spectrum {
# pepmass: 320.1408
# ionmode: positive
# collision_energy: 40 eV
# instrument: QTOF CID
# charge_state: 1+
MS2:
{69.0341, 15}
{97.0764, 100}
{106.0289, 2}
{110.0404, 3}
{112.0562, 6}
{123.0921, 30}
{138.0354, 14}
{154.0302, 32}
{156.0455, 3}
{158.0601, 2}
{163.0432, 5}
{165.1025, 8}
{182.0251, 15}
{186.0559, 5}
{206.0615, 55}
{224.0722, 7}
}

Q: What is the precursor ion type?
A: [M+H]+
Q: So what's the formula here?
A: C16H18FN3O3
Q: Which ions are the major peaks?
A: 206.0615 C11H9FNO2+; 154.0302 C7H5FNO2+; 97.0764 C5H9N2+
Q: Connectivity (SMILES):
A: Cc1cc(C)n(C(C)CC(=O)Nc2cc(C(=O)O)ccc2F)n1
